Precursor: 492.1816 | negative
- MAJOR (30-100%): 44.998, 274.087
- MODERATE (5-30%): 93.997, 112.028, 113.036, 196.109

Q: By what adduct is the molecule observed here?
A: [M+HCOO]-
Q: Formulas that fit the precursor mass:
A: C13H29ClF2N9O2P (-1.0 ppm), C22H29N3O5S (+1.4 ppm), C23H31ClN3O2P (-1.9 ppm), C25H25F4NO2 (+2.8 ppm), C17H36Cl2N3O4P (+3.0 ppm); 83 CHNOPSFCl formulas within 5 ppm
Q: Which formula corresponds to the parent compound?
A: C22H29N3O5S
Q: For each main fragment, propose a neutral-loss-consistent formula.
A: 274.087 C10H16N3O4S-, 196.109 C9H14N3O2-, 113.036 C4H5N2O2-, 112.028 C4H4N2O2-, 93.997 CH4NO2S-
Q: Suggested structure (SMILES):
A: O=C(CN(CC1CCN(S(C)(=O)=O)C1)C(=O)c1ccc(-c2ccc(CC)cc2)o1)NC
Q: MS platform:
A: Orbitrap ID-X
Q: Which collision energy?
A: NCE 15/20/60 merged
